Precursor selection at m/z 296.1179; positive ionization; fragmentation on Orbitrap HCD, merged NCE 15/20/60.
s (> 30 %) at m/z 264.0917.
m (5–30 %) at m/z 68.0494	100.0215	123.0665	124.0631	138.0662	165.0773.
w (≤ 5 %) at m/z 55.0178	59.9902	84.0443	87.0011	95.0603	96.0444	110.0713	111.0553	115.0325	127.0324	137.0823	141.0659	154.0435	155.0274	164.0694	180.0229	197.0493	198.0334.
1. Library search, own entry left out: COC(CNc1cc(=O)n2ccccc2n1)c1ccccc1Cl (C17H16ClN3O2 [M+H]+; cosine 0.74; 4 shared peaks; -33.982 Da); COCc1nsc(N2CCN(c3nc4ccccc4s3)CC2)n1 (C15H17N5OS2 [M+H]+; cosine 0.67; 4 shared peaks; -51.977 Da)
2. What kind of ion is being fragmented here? [M+H]+
3. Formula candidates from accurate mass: C13H23Cl2NO2 (+0.1 ppm), C10H11F2N9 (+0.3 ppm), C12H17N5O2S (+1.1 ppm); 15 CHNOPSFCl formulas within 5 ppm
4. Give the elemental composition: C12H17N5O2S
5. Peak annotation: 264.0917 C11H14N5OS+, 154.0435 C6H8N3S+, 138.0662 C6H8N3O+, 124.0631 C6H8N2O+, 111.0553 C5H7N2O+
6. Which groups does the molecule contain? methoxy; pyrimidine
7. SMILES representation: CC(C)(OC)c1nsc(NCc2nc(C)cc(=O)[nH]2)n1
